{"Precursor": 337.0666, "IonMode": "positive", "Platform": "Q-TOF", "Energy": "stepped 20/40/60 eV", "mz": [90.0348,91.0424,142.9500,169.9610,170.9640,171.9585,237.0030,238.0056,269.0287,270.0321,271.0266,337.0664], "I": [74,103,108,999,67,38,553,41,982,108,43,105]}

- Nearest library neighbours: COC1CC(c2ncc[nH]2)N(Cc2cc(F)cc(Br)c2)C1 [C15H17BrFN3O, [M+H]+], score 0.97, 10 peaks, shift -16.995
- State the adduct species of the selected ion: [M+H]+
- Monoisotopic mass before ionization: 336.0586
- Molecular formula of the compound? C14H17BrN4O
- Major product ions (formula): 269.0287 C11H14BrN2O+; 237.0030 C10H10BrN2+; 169.9610 C6H5BrN+; 91.0424 C6H5N+; 90.0348 C6H4N+
- Candidate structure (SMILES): COC1CC(c2ncc[nH]2)N(Cc2cncc(Br)c2)C1
